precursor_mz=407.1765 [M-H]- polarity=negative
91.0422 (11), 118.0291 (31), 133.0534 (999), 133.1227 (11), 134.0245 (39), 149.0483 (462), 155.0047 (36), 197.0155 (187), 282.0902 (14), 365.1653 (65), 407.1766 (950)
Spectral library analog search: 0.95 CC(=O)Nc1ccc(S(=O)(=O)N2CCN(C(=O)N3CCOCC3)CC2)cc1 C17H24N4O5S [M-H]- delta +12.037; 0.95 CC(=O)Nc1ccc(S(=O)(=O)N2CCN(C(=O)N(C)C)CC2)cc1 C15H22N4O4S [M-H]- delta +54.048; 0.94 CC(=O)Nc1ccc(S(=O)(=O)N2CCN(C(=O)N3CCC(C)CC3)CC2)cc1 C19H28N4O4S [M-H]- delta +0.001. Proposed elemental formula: C19H28N4O4S. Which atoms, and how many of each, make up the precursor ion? C19H27N4O4S-. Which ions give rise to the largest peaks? 365.1653 C17H25N4O3S-, 118.0291 C7H4NO-. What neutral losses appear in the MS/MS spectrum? C2H2O (ketene) to 365.1653. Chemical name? N-(4-{[4-(azepane-1-carbonyl)piperazin-1-yl]sulfonyl}phenyl)acetamide. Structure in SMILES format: CC(=O)Nc1ccc(S(=O)(=O)N2CCN(C(=O)N3CCCCCC3)CC2)cc1. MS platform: Bruker timsTOF Pro 2. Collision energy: 40 eV. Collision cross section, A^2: 198.4.
